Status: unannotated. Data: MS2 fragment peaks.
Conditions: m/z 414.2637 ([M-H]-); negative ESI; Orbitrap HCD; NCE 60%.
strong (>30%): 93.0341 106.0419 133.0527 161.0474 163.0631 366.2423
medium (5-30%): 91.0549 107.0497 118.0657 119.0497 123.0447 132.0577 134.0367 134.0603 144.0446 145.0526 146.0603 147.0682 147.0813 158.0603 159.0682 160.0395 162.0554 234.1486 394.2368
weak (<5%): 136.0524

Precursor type [M-H]-; M(neutral) = 414.2637 + 1.0073 = 415.2710 Da.
Of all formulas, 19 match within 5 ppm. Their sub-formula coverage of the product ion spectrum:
C25H37NO4 -3.1 ppm, 98%
C21H33N7O2 +3.4 ppm, 81%
C18H37N7O2S -4.7 ppm, 92%
C25H37NO4 was retained as the molecular formula: -3.1 ppm, RDBE 8, best fragment agreement.
Peak-by-peak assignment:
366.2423 C24H32NO2-, loss of CH4O2
163.0631 C9H9NO2-, loss of C16H27O2
133.0527 C8H7NO-, loss of C17H29O3
106.0419 C7H6O-, loss of C18H30NO3
93.0341 C6H5O-, loss of C19H31NO3
Fragment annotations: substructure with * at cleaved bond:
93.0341 *c1ccc(O)c(*)c1
Which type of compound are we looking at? Benzyl alcohols
Conclusion: salmeterol, C25H37NO4, C(CCCNCC(O)c1ccc(O)c(CO)c1)CCOCCCCc1ccccc1.
